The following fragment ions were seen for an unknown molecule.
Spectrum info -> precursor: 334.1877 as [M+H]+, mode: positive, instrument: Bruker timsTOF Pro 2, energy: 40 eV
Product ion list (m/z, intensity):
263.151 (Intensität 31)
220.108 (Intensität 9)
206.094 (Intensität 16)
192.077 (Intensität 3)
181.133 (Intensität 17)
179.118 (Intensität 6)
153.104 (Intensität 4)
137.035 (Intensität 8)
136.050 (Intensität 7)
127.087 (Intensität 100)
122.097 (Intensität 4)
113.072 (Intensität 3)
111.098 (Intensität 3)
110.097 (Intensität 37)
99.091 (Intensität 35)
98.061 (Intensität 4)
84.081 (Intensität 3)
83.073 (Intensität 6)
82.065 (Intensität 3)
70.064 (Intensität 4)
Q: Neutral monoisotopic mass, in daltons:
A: 333.1801
Q: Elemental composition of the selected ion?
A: C16H24N5O3+
Q: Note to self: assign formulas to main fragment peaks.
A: 127.087 C6H11N2O+, 110.097 C7H12N+, 99.091 C5H11N2+
Q: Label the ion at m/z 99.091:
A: C5H11N2+
Q: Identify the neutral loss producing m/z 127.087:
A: C10H13N3O2
Q: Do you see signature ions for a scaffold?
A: 70.064 = pyrrolinium (proline/pyrrolidine immonium)
Q: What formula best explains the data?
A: C16H23N5O3
Q: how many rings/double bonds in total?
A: 8
Q: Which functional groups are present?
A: amide; lactam; methoxy; tertiary amine; piperidine
Q: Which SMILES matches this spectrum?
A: COc1cncc(C(=O)NC2CCN(C3CCN(C)C3=O)CC2)n1
